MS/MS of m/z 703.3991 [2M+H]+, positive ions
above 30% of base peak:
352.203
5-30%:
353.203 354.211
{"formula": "C21H25N3O2", "fragments": "352.203 C21H26N3O2+", "rdbe": "11", "instrument": "Bruker timsTOF Pro 2", "collision_energy": "20 eV", "ccs": "269.8"}
